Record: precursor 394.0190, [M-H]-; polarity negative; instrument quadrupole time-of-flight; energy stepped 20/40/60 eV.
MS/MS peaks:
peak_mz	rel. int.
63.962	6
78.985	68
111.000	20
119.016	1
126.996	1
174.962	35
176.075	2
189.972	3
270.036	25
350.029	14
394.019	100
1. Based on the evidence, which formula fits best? C14H18ClNO6S2
2. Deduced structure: CS(=O)(=O)CC1CCN(S(=O)(=O)c2ccc(C(=O)O)cc2Cl)CC1
3. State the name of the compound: 3-chloro-4-{[4-(methanesulfonylmethyl)piperidin-1-yl]sulfonyl}benzoic acid
